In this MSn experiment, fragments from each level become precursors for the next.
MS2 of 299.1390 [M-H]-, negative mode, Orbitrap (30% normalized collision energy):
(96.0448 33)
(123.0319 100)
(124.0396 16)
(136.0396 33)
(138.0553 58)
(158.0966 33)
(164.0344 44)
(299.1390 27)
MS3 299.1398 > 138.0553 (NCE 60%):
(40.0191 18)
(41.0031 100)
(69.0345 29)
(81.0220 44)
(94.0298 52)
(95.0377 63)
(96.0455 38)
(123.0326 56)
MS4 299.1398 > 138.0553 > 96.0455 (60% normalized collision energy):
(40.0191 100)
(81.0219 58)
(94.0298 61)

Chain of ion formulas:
C17H19N2O3- -(C10H11NO)-> C7H8NO2- -(C2H2O)-> C5H6NO-
formula: C17H20N2O3
smiles: Cc1[nH]ccc(=O)c1OCC(=O)Nc1ccc(C(C)C)cc1
